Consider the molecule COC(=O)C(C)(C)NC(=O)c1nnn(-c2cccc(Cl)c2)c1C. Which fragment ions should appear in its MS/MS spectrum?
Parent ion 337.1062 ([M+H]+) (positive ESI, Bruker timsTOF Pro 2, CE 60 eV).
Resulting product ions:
- mass:75.023, relInt:13
- mass:101.039, relInt:28
- mass:102.046, relInt:18
- mass:111.000, relInt:92
- mass:128.050, relInt:34
- mass:129.057, relInt:23
- mass:130.065, relInt:18
- mass:152.027, relInt:100
- mass:164.027, relInt:38
Ion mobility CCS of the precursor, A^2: 181.6
